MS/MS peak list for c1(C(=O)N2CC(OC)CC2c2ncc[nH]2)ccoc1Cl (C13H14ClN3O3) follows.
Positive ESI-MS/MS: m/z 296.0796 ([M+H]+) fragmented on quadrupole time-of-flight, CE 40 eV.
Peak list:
- 72.985: 0.02 (C3H2Cl+)
- 78.035: 0.05 (C5H4N+)
- 86.964: 0.05
- 95.061: 0.05 (C5H7N2+)
- 119.061: 0.92 (C7H7N2+)
- 128.974: 1.00 (C5H2ClO2+)
- 142.006: 0.03 (C6H5ClNO+)
